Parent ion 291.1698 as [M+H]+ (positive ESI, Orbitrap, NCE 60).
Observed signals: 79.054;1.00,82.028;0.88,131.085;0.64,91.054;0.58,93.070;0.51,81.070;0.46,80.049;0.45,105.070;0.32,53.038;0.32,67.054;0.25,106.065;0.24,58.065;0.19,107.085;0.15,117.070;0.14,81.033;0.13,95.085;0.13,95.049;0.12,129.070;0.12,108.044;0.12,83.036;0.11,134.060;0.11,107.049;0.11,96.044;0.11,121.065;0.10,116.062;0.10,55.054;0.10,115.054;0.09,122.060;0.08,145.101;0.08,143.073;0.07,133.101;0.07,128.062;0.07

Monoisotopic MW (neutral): 290.1630
Assigned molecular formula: C16H22N2O3
Proposed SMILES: CC(=CC=CC=CCc1cnco1)C(O)C(C)(C)C(N)=O
Identify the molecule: Phthoxazolin
Organism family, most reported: Streptomycetaceae
